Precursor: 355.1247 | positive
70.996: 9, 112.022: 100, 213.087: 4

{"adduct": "[M+H]+", "formula": "C15H19FN4O3S", "precursor_ion": "C15H20FN4O3S+", "groups": "amide, methoxy, tertiary amine, pyrrolidine, thiazole", "smiles": "COc1cc(C(=O)NCC2CC(F)CN2Cc2csc(C)n2)on1", "instrument": "Bruker timsTOF Pro 2", "collision_energy": "40 eV"}
